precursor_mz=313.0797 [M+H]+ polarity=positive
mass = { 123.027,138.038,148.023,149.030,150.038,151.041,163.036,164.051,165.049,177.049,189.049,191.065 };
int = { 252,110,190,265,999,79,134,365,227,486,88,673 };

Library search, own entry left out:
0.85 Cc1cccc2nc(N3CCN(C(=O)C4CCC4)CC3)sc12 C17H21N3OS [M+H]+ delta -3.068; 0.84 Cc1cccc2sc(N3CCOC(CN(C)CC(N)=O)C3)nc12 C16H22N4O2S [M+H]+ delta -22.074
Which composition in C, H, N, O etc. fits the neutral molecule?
C12H16N4O2S2
Annotated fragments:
191.065 C10H11N2S+; 177.049 C9H9N2S+; 150.038 C8H8NS+
Can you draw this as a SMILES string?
Cc1cccc2sc(N3CCN(S(N)(=O)=O)CC3)nc12
What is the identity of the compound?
4-(4-methyl-1,3-benzothiazol-2-yl)piperazine-1-sulfonamide
Which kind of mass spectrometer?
Bruker timsTOF Pro 2
Energy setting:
60 eV
CCS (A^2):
167.7
